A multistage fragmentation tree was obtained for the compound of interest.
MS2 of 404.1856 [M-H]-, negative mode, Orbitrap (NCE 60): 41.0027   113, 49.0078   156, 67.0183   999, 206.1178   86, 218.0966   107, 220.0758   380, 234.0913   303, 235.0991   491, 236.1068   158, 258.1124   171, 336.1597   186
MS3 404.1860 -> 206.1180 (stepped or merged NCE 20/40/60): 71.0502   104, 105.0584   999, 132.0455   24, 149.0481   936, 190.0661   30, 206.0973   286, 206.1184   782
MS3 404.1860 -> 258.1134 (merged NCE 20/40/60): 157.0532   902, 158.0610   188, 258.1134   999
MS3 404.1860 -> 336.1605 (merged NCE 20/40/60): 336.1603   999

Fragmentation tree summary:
C25H26NO4- -(C13H10O2)-> C12H16NO2-
C25H26NO4- -(C10H10O)-> C15H16NO3-
C25H26NO4- -(C4H4O)-> C21H22NO3-
1. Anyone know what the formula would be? C25H27NO4
2. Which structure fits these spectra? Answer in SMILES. CCCCOC(=O)C1=C(C)NC2=C(C(=O)CC(c3ccccc3)C2)C1c1ccco1
